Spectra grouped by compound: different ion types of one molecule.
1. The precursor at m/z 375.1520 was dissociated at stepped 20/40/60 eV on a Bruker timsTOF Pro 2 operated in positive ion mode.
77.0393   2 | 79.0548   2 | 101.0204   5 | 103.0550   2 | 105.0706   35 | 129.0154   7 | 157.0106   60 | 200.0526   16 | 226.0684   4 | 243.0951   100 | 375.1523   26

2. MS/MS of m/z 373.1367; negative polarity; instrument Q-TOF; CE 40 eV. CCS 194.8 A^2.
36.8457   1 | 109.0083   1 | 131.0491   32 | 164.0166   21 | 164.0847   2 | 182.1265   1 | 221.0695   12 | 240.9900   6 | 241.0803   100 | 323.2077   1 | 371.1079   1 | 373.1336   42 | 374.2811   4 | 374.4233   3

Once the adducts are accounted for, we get 374.1447 from 375.1520 as [M+H]+, 374.1440 from 373.1367 as [M-H]-.
Anyone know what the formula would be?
C20H20F2N2O3
Determine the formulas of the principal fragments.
from the [M-H]- precursor, 241.0803 C11H11F2N2O2-, 131.0491 C9H7O-
Annotated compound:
1-[4-(2,6-difluoro-3-hydroxybenzoyl)piperazin-1-yl]-2-(4-methylphenyl)ethan-1-one
Structure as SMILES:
Cc1ccc(CC(=O)N2CCN(C(=O)c3c(F)ccc(O)c3F)CC2)cc1
